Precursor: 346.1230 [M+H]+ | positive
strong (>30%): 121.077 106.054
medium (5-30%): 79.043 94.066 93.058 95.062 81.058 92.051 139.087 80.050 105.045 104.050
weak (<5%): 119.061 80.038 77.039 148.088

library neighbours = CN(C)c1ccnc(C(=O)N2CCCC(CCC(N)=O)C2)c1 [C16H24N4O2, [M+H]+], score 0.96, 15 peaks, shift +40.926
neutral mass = 345.1147
formula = C17H19N3O3S
fragments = 121.077 C7H9N2+; 119.061 C7H7N2+; 106.054 C6H6N2+; 105.045 C6H5N2+; 104.050 C7H6N+; 92.051 C6H6N+; 80.050 C5H6N+; 79.043 C5H5N+
smiles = CN(C)c1ccnc(C(=O)N2CCS(=O)(=O)c3ccccc3C2)c1
instrument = Bruker timsTOF Pro 2
collision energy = 60 eV
ccs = 178.9
